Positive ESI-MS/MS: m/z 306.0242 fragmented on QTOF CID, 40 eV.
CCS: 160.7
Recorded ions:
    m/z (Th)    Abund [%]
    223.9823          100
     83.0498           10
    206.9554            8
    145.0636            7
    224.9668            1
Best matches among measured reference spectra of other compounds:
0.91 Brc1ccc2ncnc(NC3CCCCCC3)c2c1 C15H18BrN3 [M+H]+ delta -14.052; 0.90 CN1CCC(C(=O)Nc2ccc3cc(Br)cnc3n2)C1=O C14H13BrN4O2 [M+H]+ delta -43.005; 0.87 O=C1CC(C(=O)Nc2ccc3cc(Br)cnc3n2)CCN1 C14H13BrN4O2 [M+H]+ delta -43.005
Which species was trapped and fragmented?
[M+H]+
Write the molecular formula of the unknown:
C13H12BrN3O
Structure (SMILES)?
CC1CC1C(=O)Nc1ccc2cc(Br)cnc2n1
